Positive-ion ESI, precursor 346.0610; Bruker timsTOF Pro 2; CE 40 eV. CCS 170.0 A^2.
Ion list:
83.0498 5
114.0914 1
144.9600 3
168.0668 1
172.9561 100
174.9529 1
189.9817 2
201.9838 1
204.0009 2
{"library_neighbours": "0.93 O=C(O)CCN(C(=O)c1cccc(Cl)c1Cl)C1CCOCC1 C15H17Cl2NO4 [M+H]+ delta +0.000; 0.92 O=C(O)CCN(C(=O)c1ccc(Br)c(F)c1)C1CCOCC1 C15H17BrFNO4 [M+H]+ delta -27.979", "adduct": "[M+H]+", "candidate_formulas": "C13H9FN7O2P (-0.6 ppm), C15H17Cl2NO4 (+0.8 ppm), C8H11ClF3N7O3 (-7.8 ppm), C9H9F2N9O2S (-8.9 ppm), C18H13ClFNO3 (-8.9 ppm); 106 CHNOPSFCl formulas within 10 ppm", "formula": "C15H17Cl2NO4", "fragments": "172.9561 C7H3Cl2O+, 144.9600 C6H3Cl2+, 83.0498 C5H7O+", "groups": "carboxylic acid, amide, benzene ring, aryl chloride", "smiles": "O=C(O)CCN(C(=O)c1cc(Cl)ccc1Cl)C1CCOCC1"}
